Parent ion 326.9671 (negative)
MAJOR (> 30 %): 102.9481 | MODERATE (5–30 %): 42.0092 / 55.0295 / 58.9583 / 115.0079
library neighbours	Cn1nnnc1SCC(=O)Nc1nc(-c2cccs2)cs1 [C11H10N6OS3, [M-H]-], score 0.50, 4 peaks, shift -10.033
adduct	[M-H]-
formula	C9H9BrN6OS
fragments	115.0079 C2H3N4S-
smiles	Cn1nnnc1SCC(=O)Nc1ccc(Br)cn1
instrument	Orbitrap ID-X
collision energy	NCE 60
